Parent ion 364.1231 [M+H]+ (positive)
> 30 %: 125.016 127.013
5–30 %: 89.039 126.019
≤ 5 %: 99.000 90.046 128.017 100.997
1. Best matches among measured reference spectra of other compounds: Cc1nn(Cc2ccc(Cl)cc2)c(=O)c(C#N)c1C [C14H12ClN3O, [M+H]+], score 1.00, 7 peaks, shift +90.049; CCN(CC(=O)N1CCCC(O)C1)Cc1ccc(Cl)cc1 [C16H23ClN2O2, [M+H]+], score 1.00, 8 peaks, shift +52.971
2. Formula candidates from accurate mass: C19H23ClNO2P (+0.9 ppm), C12H23F2NO7S (-1.4 ppm), C18H19ClFN3O2 (+2.3 ppm), C8H17ClF3N9O2 (+3.4 ppm), C11H22FNO11 (-5.1 ppm); 94 CHNOPSFCl formulas within 10 ppm
3. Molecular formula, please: C18H19ClFN3O2
4. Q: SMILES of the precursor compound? CN(CC(=O)NCC(=O)Nc1ccc(F)cc1)Cc1ccccc1Cl
5. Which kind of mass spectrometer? Bruker timsTOF Pro 2
6. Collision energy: 60 eV
7. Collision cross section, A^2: 190.2
